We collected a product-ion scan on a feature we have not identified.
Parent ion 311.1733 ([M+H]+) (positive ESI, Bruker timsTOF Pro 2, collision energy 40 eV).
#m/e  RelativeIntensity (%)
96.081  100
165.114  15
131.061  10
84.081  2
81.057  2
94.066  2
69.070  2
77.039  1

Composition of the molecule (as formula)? C15H18N8
Structure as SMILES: n1(CC2CCCN2Cc2nnnn2-c2ccccc2)cncn1
